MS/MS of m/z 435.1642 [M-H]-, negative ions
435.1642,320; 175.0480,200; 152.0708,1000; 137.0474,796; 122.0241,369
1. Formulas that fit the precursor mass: C19H34ClN2O3PS (-0.3 ppm), C19H20N10O3 (-1.2 ppm), C21H23F3N4O3 (-1.7 ppm), C17H19F3N10O (+4.4 ppm); 106 CHNOPSFCl formulas within 5 ppm
2. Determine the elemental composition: C21H23F3N4O3
3. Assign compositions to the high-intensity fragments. 175.0480 C7H6F3N2-
4. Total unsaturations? 11
5. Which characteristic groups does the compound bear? methoxy, urea, benzene ring, pyridine, pyrrolidine, trifluoromethyl
6. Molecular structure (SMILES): c1ccc(OC)c(OC)c1NC(=O)N1CCC2CN(c3ccc(C(F)(F)F)cn3)CC21
7. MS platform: Orbitrap ID-X
8. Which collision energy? stepped or merged NCE 20/30/60
